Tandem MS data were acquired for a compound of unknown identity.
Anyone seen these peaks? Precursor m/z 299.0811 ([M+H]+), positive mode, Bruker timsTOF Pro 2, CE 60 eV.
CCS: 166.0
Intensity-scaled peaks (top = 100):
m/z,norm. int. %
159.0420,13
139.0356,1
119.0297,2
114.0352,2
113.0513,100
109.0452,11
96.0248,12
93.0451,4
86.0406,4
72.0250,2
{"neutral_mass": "298.0729", "precursor_ion": "C14H11F4N2O+", "fragments": "159.0420 C8H6F3+; 113.0513 C5H6FN2+; 109.0452 C7H6F+; 96.0248 C5H3FN+; 93.0451 C5H5N2+", "formula": "C14H10F4N2O", "rdbe": "9", "groups": "amide; benzene ring; pyridine; trifluoromethyl; aryl fluoride", "smiles": "O=C(Cc1cccc(C(F)(F)F)c1)Nc1ccncc1F"}
